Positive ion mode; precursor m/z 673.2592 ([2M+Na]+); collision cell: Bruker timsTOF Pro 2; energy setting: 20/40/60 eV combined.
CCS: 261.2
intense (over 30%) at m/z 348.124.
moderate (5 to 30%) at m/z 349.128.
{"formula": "C16H23NO4S"}
